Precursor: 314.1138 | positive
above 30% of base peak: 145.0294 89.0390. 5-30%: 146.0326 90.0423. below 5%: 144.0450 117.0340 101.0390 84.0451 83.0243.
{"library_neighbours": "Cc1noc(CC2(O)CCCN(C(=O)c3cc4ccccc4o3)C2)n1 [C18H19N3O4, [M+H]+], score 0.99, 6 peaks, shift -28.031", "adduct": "[M+H]+", "formula": "C16H15N3O4", "fragments": "145.0294 C9H5O2+; 89.0390 C7H5+", "rdbe": "11", "smiles": "Cc1nnc(C2CN(C(=O)c3cc4ccccc4o3)CCO2)o1", "name": "4-(1-benzofuran-2-carbonyl)-2-(5-methyl-1,3,4-oxadiazol-2-yl)morpholine", "instrument": "Bruker timsTOF Pro 2", "collision_energy": "60 eV", "ccs": "170.1"}
